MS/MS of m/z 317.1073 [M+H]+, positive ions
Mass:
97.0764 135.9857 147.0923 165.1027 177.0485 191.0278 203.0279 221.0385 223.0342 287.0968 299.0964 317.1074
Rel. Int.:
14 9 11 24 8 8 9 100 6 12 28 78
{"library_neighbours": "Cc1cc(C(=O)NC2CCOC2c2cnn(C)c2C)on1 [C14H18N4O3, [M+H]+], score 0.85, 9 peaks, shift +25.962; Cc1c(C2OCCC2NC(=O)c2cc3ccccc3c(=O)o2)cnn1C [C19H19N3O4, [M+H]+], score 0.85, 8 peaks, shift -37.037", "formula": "C15H16N4O2S", "neutral_losses": "H2O (water) to 299.0964, CH2O (formaldehyde) to 287.0968", "smiles": "CCn1cc(C2OCCC2NC(=O)c2sccc2C#N)cn1", "instrument": "Bruker timsTOF Pro 2", "collision_energy": "20 eV", "ccs": "172.4"}
